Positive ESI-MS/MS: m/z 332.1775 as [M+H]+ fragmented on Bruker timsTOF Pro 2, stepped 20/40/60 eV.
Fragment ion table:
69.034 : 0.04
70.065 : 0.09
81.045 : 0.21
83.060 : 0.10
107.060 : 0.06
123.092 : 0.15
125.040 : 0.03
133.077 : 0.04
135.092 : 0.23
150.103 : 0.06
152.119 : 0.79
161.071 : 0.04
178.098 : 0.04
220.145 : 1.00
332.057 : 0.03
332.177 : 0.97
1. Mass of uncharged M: 331.1696
2. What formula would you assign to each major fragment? 150.103 C8H12N3+, 135.092 C8H11N2+, 123.092 C7H11N2+, 107.060 C6H7N2+, 83.060 C4H7N2+, 81.045 C4H5N2+, 70.065 C4H8N+, 69.034 C4H5O+
3. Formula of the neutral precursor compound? C18H22FN3O2
4. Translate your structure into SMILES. O=C(CCCOc1cccc(F)c1)N1CCCC(c2ccn[nH]2)C1
